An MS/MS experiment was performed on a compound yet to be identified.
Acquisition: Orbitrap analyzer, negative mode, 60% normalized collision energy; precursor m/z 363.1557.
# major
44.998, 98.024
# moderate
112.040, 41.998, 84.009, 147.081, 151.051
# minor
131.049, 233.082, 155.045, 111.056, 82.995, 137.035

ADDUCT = [M+HCOO]-
PRECURSOR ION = C18H23N2O6-
FRAGMENTS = 147.081 C10H11O-; 112.040 C5H6NO2-; 98.024 C4H4NO2-; 84.009 C3H2NO2-; 41.998 CNO-
DIAGNOSTIC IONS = 41.998 = cyanate
FORMULA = C17H22N2O4
RDBE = 8
SMILES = CC(O)(CCc1ccccc1)CNC(=O)CN1C(=O)CCC1=O
NAME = 2-(2,5-dioxopyrrolidin-1-yl)-N-(2-hydroxy-2-methyl-4-phenylbutyl)acetamide
